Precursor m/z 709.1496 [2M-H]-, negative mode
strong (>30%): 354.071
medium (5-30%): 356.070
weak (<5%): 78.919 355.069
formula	C16H22BrNO3
precursor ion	C32H43Br2N2O6-
rdbe	6
smiles	CCCC1(CO)CCN(Cc2ccc(C(=O)O)cc2Br)C1
instrument	Bruker timsTOF Pro 2
collision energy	20/40/60 eV combined
ccs	240.8
